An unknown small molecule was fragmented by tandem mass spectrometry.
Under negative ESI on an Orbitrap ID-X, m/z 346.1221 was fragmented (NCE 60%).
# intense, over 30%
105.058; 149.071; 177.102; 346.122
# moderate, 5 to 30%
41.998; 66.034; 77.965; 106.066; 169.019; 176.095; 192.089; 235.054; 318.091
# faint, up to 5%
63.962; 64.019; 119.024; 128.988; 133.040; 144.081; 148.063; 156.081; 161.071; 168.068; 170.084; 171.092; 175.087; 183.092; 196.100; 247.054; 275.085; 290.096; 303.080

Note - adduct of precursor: [M-H]-. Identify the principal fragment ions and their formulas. 177.102 C10H13N2O-; 149.071 C8H9N2O-; 105.058 C7H7N-. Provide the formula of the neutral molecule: C17H21N3O3S. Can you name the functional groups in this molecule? lactam; aniline nitrogen; sulfonamide; benzene ring. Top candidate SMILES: CCN1CCCn2cc(S(=O)(=O)Nc3cccc(C)c3)cc2C1=O. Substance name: 2-ETHYL-N-(3-METHYLPHENYL)-1-OXO-1H,2H,3H,4H,5H-PYRROLO[1,2-A][1,4]DIAZEPINE-8-SULFONAMIDE.
